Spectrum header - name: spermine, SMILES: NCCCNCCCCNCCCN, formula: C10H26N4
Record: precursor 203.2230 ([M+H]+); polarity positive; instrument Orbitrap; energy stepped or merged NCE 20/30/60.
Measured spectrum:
58.065|16.5 C3H8N+;70.065|3.1 C4H8N+;72.081|6.6 C4H10N+;84.081|81.2 C5H10N+;112.112|100.0 C7H14N+;129.139|79.2 C7H17N2+;203.223|8.9 C10H27N4+
